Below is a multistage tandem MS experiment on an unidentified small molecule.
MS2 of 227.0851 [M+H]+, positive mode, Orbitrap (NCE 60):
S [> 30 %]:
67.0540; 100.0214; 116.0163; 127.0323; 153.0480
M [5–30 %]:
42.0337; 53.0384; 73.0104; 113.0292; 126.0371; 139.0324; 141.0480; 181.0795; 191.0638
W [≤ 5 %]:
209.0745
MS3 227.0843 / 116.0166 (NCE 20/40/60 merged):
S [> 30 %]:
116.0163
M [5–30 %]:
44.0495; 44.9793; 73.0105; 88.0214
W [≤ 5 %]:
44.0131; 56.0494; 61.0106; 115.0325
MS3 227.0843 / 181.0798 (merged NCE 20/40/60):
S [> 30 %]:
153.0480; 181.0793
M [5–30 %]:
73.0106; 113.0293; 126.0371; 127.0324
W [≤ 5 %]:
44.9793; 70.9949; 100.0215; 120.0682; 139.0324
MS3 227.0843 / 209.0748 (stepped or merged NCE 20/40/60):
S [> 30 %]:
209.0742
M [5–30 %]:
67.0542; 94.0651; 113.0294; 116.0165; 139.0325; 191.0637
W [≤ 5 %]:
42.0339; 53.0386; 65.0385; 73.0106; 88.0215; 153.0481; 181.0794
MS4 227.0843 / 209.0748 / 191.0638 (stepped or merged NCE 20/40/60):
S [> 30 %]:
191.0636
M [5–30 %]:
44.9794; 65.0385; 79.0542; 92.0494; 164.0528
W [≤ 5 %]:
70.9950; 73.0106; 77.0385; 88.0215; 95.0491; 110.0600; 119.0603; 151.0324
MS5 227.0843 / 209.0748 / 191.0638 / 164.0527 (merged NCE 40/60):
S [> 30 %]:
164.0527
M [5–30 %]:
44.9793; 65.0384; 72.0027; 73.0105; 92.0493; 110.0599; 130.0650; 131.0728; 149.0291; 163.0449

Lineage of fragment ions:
C10H15N2O2S+, minus CH2O2 gives C9H13N2S+
C10H15N2O2S+, minus H2O gives C10H13N2OS+, minus H2O gives C10H11N2S+, minus CHN gives C9H10NS+
Identify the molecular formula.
C10H14N2O2S
What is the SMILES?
Cc1csc(N2CCCC(C(=O)O)C2)n1
